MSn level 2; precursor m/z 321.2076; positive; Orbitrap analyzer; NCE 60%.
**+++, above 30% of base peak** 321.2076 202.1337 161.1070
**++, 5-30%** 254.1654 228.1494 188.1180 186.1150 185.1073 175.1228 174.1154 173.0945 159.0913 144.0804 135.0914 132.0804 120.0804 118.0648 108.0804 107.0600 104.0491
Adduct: [M+H]+
Formula: C20H24N4
Smiles: c1ccc(N2CCN(c3nc(C4CC4)nc4c3CCC4)CC2)cc1
Name: 1-{2-cyclopropyl-5H,6H,7H-cyclopenta[d]pyrimidin-4-yl}-4-phenylpiperazine
